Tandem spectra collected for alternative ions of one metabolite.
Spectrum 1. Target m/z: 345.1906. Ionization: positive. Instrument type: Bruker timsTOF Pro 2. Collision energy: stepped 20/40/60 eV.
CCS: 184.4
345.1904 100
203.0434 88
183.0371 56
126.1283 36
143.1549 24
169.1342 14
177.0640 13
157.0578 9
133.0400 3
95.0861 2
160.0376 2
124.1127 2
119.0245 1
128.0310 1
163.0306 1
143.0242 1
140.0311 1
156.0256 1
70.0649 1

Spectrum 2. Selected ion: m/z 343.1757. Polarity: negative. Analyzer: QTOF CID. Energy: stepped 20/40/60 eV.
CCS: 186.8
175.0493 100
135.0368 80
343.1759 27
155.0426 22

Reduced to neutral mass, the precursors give 344.1833 from 345.1906 as [M+H]+; 344.1830 from 343.1757 as [M-H]-.
Q: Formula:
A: C16H23F3N4O
Q: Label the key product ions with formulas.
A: from the [M+H]+ precursor, 203.0434 C8H6F3N2O+, 183.0371 C8H5F2N2O+, 169.1342 C9H17N2O+, 143.1549 C8H19N2+, 126.1283 C8H16N+
Q: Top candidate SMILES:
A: N1(C)CCCCC(CNC(=O)Nc2cnc(C(F)(F)F)c(C)c2)C1
